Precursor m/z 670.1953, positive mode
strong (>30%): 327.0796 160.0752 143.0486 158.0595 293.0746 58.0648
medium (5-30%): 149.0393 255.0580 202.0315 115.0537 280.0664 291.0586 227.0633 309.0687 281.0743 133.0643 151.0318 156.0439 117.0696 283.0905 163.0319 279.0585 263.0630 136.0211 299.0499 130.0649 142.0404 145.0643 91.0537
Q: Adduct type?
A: [M+H]+
Q: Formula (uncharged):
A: C35H32FN5O4S2
Q: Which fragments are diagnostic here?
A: 58.0648 = dimethyliminium
Q: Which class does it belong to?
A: Organoheterocyclic compounds / Tetrahydroisoquinolines
Q: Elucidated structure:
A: n1c(NC(=O)c2cccc3c2CN(c2nc(C(=O)O)c(CCCOc4ccc(C#CCN(C)C)cc4F)s2)CC3)sc2ccccc12
Q: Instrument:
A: Orbitrap ID-X
Q: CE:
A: 60% (normalized)
